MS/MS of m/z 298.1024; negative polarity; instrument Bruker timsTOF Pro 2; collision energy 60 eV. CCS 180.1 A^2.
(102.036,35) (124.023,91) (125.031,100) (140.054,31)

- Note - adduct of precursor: [M-H]-
- Empirical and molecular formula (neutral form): C16H17N3OS
- Detected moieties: amide, nitrile, benzene ring, thiazole
- Inferred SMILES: N#Cc1ccc(C(=O)NCc2nc(C(C)(C)C)cs2)cc1
- Exam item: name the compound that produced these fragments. N-[(4-tert-butyl-1,3-thiazol-2-yl)methyl]-4-cyanobenzamide
